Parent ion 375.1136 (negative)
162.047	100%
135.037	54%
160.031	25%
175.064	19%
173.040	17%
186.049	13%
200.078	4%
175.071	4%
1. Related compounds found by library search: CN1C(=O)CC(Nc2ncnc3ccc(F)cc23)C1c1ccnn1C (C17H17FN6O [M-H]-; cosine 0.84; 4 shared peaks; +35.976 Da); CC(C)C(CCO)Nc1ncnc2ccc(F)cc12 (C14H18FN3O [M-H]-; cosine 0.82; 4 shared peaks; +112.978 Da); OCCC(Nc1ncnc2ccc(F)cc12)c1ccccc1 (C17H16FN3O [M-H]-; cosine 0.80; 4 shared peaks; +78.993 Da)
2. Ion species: [M+Cl]-
3. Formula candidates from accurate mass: C10H25N6O3PS (-1.3 ppm), C17H17FN6O (-1.7 ppm), C16H21FN2O5 (+2.2 ppm), C19H23F3S (-9.0 ppm); 62 CHNOPSFCl formulas within 10 ppm
4. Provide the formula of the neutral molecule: C17H17FN6O
5. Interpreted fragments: 162.047 C8H5FN3-, 160.031 C8H3FN3-
6. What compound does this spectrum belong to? (5R,6R)-5-[(6-fluoroquinazolin-4-yl)amino]-6-(1-methyl-1H-pyrazol-5-yl)piperidin-2-one
7. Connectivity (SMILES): Cn1nccc1C1NC(=O)CCC1Nc1ncnc2ccc(F)cc12
8. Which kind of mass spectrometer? Bruker timsTOF Pro 2
9. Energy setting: 60 eV
10. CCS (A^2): 261.9
